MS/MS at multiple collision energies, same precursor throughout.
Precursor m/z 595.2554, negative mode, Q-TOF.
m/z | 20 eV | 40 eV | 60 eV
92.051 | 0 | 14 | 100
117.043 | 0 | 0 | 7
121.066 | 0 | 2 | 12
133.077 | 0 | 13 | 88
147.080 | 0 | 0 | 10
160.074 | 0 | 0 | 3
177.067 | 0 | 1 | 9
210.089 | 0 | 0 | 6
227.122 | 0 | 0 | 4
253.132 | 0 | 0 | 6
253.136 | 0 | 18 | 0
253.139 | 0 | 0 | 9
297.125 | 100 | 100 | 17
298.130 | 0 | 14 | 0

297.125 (C17H17N2O3-) is most intense at low collision energy but is overtaken by 92.051 (C6H6N-) at high collision energy.
1. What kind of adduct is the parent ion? [2M-H]-
2. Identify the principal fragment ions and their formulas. 297.125 C17H17N2O3-; 253.136 C16H17N2O-; 147.080 C10H11O-; 133.077 C8H9N2-; 121.066 C8H9O-; 92.051 C6H6N-
3. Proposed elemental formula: C17H18N2O3
4. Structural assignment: Cc1ccc2c(c1)CN(Cc1ncccc1C(=O)O)CCO2
